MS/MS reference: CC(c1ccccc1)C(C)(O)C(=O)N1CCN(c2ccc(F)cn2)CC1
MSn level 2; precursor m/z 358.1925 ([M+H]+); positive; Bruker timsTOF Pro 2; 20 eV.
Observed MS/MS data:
131.0856	2	C10H11+
139.0677	6	C7H8FN2+
149.0966	51	C10H13O+
180.0938	6	C9H11FN3+
182.1096	100	C9H13FN3+
208.0886	66	C10H11FN3O+
340.1826	18	C20H23FN3O+
358.1932	43	C20H25FN3O2+
Collision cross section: 181.4
